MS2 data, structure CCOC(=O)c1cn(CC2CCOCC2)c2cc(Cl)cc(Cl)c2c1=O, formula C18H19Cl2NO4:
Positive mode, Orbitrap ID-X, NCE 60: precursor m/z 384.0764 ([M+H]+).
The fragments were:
257.9717 / 6 "C10H6Cl2NO3+"
239.9609 / 4 "C10H4Cl2NO2+"
99.0800 / 100 "C6H11O+"
81.0694 / 45 "C6H9+"
79.0538 / 12 "C6H7+"
69.0695 / 73 "C5H9+"
67.0539 / 2 "C5H7+"
57.0332 / 24 "C3H5O+"
55.0539 / 9 "C4H7+"
53.0019 / 3 "C3HO+"
43.0176 / 22 "C2H3O+"
41.0384 / 4 "C3H5+"
